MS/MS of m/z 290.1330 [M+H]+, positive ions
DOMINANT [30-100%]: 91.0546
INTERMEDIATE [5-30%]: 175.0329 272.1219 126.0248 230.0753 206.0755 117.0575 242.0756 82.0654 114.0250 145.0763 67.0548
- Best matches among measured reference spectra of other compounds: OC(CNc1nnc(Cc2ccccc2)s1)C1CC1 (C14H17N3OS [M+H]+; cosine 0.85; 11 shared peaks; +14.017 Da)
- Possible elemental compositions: C10H22F2NO4P (+0.9 ppm), C7H21ClFN7S (+1.9 ppm), C15H19N3OS (+2.9 ppm), C10H19F4N3S (+7.4 ppm), C9H19ClF3N5 (-8.2 ppm); 27 CHNOPSFCl formulas within 10 ppm
- Give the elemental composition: C15H19N3OS
- Which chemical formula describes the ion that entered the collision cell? C15H20N3OS+
- Mass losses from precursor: H2O (water) to 272.1219
- rdbe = 8
- Which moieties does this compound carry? alcohol, benzene ring
- SMILES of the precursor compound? CN(CC(O)C1CC1)c1nnc(Cc2ccccc2)s1
- Instrument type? Bruker timsTOF Pro 2
- Collision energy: 40 eV
- Collision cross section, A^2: 169.3
